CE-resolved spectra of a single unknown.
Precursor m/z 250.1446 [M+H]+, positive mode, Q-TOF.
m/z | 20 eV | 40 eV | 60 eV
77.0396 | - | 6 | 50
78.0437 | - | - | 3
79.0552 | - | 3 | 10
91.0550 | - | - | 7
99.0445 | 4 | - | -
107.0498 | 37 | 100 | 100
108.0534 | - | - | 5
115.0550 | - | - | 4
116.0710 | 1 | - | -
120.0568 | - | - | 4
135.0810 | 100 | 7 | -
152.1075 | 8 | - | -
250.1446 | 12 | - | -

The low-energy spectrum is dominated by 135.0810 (C9H11O+), the high-energy spectrum by 107.0498 (C7H7O+).
1. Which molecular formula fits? C14H19NO3
2. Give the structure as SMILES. CC(Cc1ccc(O)cc1)NC(=O)C1CCOC1
